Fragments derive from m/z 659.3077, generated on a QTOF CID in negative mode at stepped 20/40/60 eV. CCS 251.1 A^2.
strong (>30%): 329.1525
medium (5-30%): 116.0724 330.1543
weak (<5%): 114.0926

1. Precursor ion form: [2M-H]-
2. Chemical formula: C18H22N2O4
3. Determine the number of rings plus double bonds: 9
4. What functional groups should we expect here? carboxylic acid, amide, benzene ring
5. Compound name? 3-methyl-2-[4-(5-phenyl-1,3-oxazol-2-yl)butanamido]butanoic acid
6. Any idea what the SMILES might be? CC(C)C(NC(=O)CCCc1ncc(-c2ccccc2)o1)C(=O)O
